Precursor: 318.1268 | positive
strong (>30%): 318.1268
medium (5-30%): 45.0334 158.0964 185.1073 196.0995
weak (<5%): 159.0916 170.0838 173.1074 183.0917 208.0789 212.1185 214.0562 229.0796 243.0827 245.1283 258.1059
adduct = [M+H]+
formula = C16H19N3O2S
groups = amide; methoxy; thioether; benzene ring; pyrazole
smiles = COCC(=O)Nc1c2c(nn1-c1ccc(C)cc1C)CSC2
instrument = Orbitrap ID-X
collision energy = merged NCE 15/20/45/60
